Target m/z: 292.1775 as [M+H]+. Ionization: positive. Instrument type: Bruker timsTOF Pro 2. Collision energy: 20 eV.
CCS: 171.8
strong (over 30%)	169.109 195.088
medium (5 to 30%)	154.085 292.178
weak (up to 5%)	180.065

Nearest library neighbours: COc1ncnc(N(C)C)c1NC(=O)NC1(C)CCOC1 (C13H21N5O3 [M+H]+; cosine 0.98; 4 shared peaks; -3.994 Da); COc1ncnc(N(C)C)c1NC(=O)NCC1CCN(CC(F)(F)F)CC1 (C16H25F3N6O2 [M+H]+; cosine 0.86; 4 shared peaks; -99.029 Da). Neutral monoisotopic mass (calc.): 291.1695. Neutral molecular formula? C14H21N5O2. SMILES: COc1ncnc(N(C)C)c1NC(=O)NC1CC=CCC1. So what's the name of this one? 1-(cyclohex-3-en-1-yl)-3-[4-(dimethylamino)-6-methoxypyrimidin-5-yl]urea.
